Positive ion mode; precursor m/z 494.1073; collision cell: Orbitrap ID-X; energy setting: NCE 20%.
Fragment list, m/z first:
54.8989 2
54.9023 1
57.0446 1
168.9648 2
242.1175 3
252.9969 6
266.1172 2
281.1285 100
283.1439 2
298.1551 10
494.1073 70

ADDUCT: [M+H]+
FORMULA: C25H24BrN3O3
SMILES: COc1ccc(CC(=O)Nc2ccc(C(C)=NNC(=O)Cc3ccc(Br)cc3)cc2)cc1
